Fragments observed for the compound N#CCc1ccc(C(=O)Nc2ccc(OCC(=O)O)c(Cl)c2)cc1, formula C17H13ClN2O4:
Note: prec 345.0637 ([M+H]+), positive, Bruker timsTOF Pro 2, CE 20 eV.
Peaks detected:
144.045; 0.96 <C9H6NO+>
271.063; 0.13 <C15H12ClN2O+>
286.051; 0.03 <C15H11ClN2O2+>
299.059; 0.81 <C16H12ClN2O2+>
345.065; 1.00 <C17H14ClN2O4+>
